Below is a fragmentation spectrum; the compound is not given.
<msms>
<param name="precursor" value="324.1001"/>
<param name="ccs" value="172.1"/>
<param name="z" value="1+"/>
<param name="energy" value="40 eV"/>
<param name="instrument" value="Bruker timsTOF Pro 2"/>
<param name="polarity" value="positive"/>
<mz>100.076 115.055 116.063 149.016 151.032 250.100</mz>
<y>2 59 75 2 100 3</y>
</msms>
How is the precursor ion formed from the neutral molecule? [M+H]+. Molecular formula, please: C16H18ClNO4. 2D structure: O=C(O)C1(O)CCCN(C(=O)C2(c3cccc(Cl)c3)CC2)C1. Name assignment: 1-[1-(3-chlorophenyl)cyclopropanecarbonyl]-3-hydroxypiperidine-3-carboxylic acid.
